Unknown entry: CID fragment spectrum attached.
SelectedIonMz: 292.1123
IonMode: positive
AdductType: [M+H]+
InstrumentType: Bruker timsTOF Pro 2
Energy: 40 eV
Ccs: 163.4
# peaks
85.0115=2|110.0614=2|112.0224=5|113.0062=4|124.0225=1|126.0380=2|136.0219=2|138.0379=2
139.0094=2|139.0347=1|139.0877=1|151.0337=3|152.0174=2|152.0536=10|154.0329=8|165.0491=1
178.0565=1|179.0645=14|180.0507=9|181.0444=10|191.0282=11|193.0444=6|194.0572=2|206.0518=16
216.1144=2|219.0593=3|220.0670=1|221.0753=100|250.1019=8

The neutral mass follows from [M+H]+ as 292.1123 - 1.0073 = 291.1050 Da.
Note: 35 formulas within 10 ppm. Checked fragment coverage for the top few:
C6H19ClFN7OS +2.0 ppm, 81%
C14H17N3O2S +3.0 ppm, 95%
C12H19FNO4P +5.0 ppm, 81%
C9H18ClN7S +5.9 ppm, 92%
Top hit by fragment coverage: C14H17N3O2S [+3.0 ppm, RDBE 8]
Can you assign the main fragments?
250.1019 C12H16N3OS+, loss of ketene (C2H2O)
221.0753 C11H13N2OS+, loss of C3H5NO
206.0518 C10H10N2OS+, loss of C4H8NO
193.0444 C9H9N2OS+, loss of C5H9NO
191.0282 C9H7N2OS+, loss of C5H11NO
181.0444 C8H9N2OS+, loss of C6H9NO
180.0507 C9H10NOS+, loss of C5H8N2O
179.0645 C9H11N2S+, loss of C5H7NO2
112.0224 C5H6NS+, loss of C9H12N2O2
The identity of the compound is CC(=O)N1CCC(c2nc(-c3c(C)noc3C)cs2)C1, formula C14H17N3O2S.
Positional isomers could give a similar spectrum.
